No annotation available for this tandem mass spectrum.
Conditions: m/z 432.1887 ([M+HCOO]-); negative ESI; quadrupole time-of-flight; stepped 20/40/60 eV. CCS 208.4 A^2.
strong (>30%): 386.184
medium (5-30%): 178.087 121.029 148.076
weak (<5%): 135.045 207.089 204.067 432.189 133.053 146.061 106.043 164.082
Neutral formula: C19H25N5O4. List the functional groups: phenol; methoxy; urea; benzene ring; morpholine. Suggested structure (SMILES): N(C(=O)N1CCOC(c2cccc(O)c2)C1)C1CCc2nc(COC)nn2C1.
